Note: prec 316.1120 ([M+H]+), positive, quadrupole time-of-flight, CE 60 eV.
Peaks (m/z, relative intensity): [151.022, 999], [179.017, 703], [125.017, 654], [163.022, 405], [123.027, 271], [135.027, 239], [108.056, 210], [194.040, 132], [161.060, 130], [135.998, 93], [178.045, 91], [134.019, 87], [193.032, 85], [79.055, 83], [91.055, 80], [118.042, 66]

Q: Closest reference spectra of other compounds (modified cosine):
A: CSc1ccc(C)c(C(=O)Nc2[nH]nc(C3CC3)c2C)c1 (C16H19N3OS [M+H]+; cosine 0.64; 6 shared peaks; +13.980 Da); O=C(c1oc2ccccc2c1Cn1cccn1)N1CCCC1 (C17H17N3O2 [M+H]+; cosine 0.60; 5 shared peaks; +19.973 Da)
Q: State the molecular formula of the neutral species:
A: C16H17N3O2S
Q: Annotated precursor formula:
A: C16H18N3O2S+
Q: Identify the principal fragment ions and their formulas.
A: 178.045 C8H8N3S+, 91.055 C7H7+, 79.055 C6H7+
Q: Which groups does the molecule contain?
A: methoxy; benzene ring; pyrazole; thiazole
Q: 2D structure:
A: COc1ccc(-c2nc(-c3cnn(C)c3)sc2C)c(OC)c1
